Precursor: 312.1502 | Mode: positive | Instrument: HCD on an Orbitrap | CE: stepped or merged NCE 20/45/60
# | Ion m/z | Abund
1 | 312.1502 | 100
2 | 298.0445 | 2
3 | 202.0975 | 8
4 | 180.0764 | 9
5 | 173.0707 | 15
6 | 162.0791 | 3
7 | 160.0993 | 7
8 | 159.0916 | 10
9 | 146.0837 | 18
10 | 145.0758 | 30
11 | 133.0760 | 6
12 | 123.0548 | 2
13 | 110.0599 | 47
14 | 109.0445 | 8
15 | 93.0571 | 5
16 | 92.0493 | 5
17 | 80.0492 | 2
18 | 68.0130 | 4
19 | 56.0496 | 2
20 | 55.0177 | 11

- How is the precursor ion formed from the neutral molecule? [M+H]+
- Neutral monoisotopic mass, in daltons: 311.1434
- Elemental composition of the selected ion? C18H19FN3O+
- MS2 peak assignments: 173.0707 C10H9N2O+, 146.0837 C9H10N2+, 145.0758 C9H9N2+
- Annotate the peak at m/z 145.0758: C9H9N2+
- For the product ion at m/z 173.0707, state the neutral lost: C8H10FN
- Can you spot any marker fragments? 109.0445 = fluorobenzyl
- Chemical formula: C18H18FN3O
- Ring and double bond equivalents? 11
- Identify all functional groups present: amide, benzene ring, pyridine, imidazole, aryl fluoride
- Elucidated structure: Fc1ccc(CN(C)C(=O)c2c(C)nc3ccc(C)cn23)cc1
